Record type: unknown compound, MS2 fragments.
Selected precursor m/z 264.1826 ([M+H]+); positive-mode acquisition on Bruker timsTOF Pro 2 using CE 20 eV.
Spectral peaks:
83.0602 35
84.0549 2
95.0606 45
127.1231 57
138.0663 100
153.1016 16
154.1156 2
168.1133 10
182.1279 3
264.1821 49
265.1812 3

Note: [M+H]+ assumed; M = 264.1826 - 1.0073 = 263.1753 Da.
Formula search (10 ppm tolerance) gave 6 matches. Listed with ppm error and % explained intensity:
C10H22FN5O2 -1.6 ppm, 34%
C13H21N5O +2.7 ppm, 90%
C11H26N3O2P -3.6 ppm, 34%
Top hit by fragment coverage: C13H21N5O [+2.7 ppm, RDBE 6]
Product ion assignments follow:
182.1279 C9H16N3O+, loss of C4H6N2
168.1133 C8H14N3O+, loss of C5H8N2
153.1016 C8H13N2O+, loss of C5H9N3
138.0663 C6H8N3O+, loss of C7H14N2
127.1231 C7H15N2+, loss of C6H7N3O
95.0606 C5H7N2+, loss of C8H15N3O
83.0602 C4H7N2+, loss of C9H15N3O
Correct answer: CN1CC2CCN(C(=O)NCc3cncn3C)C2C1 with formula C13H21N5O
Caveat: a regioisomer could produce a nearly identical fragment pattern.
